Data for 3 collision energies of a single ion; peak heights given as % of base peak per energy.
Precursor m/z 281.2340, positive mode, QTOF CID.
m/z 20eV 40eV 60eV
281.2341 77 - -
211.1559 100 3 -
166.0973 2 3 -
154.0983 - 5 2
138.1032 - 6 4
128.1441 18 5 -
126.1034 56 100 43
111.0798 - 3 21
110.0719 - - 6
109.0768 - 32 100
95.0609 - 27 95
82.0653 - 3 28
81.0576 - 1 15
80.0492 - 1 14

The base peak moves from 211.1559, C10H19N4O+, at the lowest energy to 109.0768, C6H9N2+, at the highest.
ADDUCT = [M+H]+
FRAGMENTS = 211.1559 C10H19N4O+; 128.1441 C8H18N+; 126.1034 C6H12N3+; 111.0798 C7H11O+; 109.0768 C6H9N2+; 95.0609 C5H7N2+; 82.0653 C5H8N+; 80.0492 C5H6N+
FORMULA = C15H28N4O
SMILES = CCN(CC(=O)Nc1c(C)nn(C)c1C)C(C)C(C)C
